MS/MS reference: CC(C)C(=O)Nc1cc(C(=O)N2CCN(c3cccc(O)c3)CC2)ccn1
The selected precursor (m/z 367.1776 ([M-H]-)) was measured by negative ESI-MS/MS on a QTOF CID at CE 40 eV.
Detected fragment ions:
strong (>30%): 297.137 [C16H17N4O2-]
medium (5-30%): 134.061 [C8H8NO-] 162.067 [C8H8N3O-] 228.078 [C12H10N3O2-]
weak (<5%): 93.046 [C5H5N2-] 203.082 [C11H11N2O2-] 270.126 [C15H16N3O2-]
Ion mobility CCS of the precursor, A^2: 188.0
